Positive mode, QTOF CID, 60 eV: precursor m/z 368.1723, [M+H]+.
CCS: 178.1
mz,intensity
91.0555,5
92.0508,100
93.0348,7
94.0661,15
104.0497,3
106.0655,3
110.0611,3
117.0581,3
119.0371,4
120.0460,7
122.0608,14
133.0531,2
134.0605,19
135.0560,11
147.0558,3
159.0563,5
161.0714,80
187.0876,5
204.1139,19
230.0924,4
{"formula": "C19H21N5O3", "smiles": "c1(CNC(=O)N2CCN(c3nc4ccccc4o3)CC2)cccnc1OC", "name": "4-(1,3-benzoxazol-2-yl)-N-[(2-methoxypyridin-3-yl)methyl]piperazine-1-carboxamide"}
